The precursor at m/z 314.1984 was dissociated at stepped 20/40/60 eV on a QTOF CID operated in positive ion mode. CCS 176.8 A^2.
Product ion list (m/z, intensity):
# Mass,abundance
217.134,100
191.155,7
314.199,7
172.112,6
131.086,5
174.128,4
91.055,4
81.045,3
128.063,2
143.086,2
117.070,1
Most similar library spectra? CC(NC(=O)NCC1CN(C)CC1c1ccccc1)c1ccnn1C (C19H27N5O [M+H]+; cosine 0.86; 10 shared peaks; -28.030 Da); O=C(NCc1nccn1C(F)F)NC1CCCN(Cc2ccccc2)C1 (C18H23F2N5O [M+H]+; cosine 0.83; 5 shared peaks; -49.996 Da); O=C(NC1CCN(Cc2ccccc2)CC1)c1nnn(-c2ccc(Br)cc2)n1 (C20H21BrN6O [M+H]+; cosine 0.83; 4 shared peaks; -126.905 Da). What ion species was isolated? [M+H]+. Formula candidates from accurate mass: C14H24FN5O2 (-0.9 ppm), C17H23N5O (+2.8 ppm), C11H25F2N5O3 (-4.5 ppm), C9H27N7O3S (+4.8 ppm), C14H29F2NO2S (+7.7 ppm); 16 CHNOPSFCl formulas within 10 ppm. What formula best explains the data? C17H23N5O. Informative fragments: 91.055 = benzyl/tropylium. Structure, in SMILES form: [nH]1ccc(CNC(=O)NCC2CN(C)CC2c2ccccc2)n1. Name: rac-3-{[(3R,4R)-1-methyl-4-phenylpyrrolidin-3-yl]methyl}-1-[(1H-pyrazol-3-yl)methyl]urea.
